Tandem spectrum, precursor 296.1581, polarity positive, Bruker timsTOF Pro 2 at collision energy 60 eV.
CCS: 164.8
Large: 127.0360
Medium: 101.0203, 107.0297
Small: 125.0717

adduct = [M+H]+
formula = C15H19F2N3O
fragments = 127.0360 C7H5F2+; 107.0297 C7H4F+
groups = tertiary amine; urea; benzene ring; piperidine; aryl fluoride
smiles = c1c(F)cc(F)cc1CN1CCC(N2CCNC2=O)CC1
name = 1-{1-[(3,5-difluorophenyl)methyl]piperidin-4-yl}imidazolidin-2-one
